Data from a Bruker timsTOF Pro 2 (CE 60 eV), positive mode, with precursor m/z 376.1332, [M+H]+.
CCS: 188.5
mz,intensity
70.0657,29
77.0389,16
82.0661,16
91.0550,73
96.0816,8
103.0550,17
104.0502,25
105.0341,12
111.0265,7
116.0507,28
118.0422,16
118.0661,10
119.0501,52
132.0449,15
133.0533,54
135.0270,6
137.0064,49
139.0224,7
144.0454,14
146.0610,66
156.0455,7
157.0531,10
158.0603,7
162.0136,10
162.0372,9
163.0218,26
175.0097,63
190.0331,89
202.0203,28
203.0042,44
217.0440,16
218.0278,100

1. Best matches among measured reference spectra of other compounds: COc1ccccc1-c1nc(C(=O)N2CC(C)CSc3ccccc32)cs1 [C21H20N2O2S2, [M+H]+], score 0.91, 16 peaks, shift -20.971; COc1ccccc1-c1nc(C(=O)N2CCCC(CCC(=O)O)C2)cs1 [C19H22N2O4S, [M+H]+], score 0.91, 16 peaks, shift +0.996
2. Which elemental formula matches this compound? C18H21N3O4S
3. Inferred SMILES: C1CC(NC(=O)c2csc(-c3ccccc3OC)n2)CCN1C(=O)OC
